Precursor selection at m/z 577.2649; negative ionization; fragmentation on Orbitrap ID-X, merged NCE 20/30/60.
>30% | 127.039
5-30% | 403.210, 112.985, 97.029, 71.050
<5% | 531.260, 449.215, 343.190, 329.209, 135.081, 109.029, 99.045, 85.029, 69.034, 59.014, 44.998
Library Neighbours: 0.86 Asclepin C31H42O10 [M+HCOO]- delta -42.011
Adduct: [M+HCOO]-
Formula: C29H40O9
Np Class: Terpenoids; Steroids
Smiles: CC1CC(O)C2(O)OC3CC4(C=O)C(CCC5C4CCC4(C)C(C6=CC(=O)OC6)CCC54O)CC3OC2O1
Reported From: Asclepias curassavica, Pergularia tomentosa, Gomphocarpus sinaicus, Calotropis procera, among others
